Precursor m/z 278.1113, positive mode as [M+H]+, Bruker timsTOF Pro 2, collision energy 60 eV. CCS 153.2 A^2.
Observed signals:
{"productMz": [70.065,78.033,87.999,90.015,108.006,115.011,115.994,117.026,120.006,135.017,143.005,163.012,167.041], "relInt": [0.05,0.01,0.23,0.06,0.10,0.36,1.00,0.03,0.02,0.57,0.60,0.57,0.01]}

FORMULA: C11H14F3N3O2
SMILES: CCOC1CC(NC(=O)c2nc[nH]c2C(F)(F)F)C1
NAME: N-[(1s,3s)-3-ethoxycyclobutyl]-5-(trifluoromethyl)-1H-imidazole-4-carboxamide
